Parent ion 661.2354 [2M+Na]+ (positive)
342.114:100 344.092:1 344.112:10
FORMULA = C17H21NO3S
INSTRUMENT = Bruker timsTOF Pro 2
COLLISION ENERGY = stepped 20/40/60 eV
CCS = 256.8
